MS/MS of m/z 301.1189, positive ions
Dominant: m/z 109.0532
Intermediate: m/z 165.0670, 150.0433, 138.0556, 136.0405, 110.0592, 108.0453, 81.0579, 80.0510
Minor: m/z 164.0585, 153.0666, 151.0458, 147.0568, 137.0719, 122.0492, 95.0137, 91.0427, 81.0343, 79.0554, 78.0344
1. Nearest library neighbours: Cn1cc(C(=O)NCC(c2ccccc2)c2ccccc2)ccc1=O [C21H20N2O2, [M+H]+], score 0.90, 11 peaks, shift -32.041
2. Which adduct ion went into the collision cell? [M+H]+
3. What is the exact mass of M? 300.1110
4. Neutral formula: C16H16N2O4
5. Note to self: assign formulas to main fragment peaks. 165.0670 C8H9N2O2+; 150.0433 C7H6N2O2+; 138.0556 C7H8NO2+; 136.0405 C7H6NO2+; 109.0532 C6H7NO+; 108.0453 C6H6NO+; 81.0579 C5H7N+; 80.0510 C5H6N+
6. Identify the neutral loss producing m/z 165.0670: C8H8O2
7. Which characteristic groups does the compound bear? carboxylic acid, amide, benzene ring, pyridine
8. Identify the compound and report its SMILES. Cn1cc(C(=O)NCC(C(=O)O)c2ccccc2)ccc1=O
9. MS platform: Bruker timsTOF Pro 2
10. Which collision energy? 60 eV
11. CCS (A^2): 174.4
